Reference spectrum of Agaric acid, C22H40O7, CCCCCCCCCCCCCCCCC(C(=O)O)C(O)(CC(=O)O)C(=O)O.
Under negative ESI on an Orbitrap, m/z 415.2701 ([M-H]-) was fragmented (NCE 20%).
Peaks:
m/z|intensidad
87.0080|34
130.9976|3
281.2839|13
309.2792|6
311.2582|11
335.2581|55
353.2683|4
415.2692|100
